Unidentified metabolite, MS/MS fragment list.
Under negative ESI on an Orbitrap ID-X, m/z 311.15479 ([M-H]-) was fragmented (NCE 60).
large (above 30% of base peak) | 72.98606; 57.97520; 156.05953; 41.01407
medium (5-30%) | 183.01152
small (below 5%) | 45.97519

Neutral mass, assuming [M-H]-: 311.15479 + 1.0073 = 312.1621 Da.
13 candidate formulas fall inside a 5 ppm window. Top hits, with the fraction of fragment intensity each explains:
C14H24N4O2S +0.2 ppm, 100%
C13H26ClFN2O3 +1.5 ppm, 30%
C9H25ClN8S +3.0 ppm, 96%
C11H25FN4O3S -3.4 ppm, 96%
C11H22F2N4O4 +3.7 ppm, 30%
Peak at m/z 183.01152: consistent with C6H5N3O2S- from C14H24N4O2S, impossible for C9H25ClN8S.
C14H24N4O2S (+0.2 ppm, RDBE 5) gives the best fit to the product ions.
Observed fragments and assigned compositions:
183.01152 C6H5N3O2S-, loss of C8H18N
156.05953 C6H10N3S-, loss of C8H13NO2
41.01407 CHN2-, loss of C13H22N2O2S
Fragment-to-structure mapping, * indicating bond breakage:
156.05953 *Nc1nnc(C(C)(C)C)s1
Best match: CC1(C)CC(NC(=O)Nc2nnc(C(C)(C)C)s2)CCO1 [C14H24N4O2S]
